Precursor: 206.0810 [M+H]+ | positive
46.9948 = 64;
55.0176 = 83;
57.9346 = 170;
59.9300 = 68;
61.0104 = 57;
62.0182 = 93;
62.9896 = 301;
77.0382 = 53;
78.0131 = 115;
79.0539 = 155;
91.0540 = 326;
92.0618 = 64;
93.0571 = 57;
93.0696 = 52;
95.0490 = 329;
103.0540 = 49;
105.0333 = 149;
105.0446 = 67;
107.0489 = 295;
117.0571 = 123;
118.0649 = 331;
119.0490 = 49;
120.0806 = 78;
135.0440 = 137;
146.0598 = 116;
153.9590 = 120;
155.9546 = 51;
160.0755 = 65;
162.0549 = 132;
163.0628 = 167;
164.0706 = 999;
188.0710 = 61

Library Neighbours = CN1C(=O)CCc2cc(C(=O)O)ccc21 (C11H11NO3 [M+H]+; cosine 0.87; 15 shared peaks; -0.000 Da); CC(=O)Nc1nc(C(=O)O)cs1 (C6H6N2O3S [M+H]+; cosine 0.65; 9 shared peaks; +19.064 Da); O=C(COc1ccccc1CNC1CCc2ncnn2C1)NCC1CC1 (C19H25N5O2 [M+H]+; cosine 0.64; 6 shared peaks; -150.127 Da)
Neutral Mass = 205.0739
Candidate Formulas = C9H13F2NS (+0.2 ppm), C11H11NO3 (-0.8 ppm), C6H12ClN5O (+3.3 ppm), C5H12N5O2P (+4.2 ppm)
Formula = C11H11NO3
Smiles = CN1C(=O)CCc2ccc(C(=O)O)cc21
Instrument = Orbitrap ID-X
Collision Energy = NCE 60
